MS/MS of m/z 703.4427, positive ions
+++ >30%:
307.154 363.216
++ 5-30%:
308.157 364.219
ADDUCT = [2M+Na]+
FORMULA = C20H28N4O
PRECURSOR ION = C40H56N8NaO2+
SMILES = CC1(C)CCN(C(=O)c2ncn(C(C)(C)C)n2)CC1c1ccccc1
INSTRUMENT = Bruker timsTOF Pro 2
COLLISION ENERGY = 60 eV
CCS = 285.9
